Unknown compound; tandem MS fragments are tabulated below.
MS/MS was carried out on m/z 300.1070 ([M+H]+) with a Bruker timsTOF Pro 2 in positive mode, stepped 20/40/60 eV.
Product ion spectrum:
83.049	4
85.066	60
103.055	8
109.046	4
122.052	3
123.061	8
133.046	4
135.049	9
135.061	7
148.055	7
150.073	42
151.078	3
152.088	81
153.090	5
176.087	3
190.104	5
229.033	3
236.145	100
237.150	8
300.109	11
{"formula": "C14H18FNO3S", "smiles": "CC1OCCC1S(=O)(=O)N1CCc2c(F)cccc2C1"}
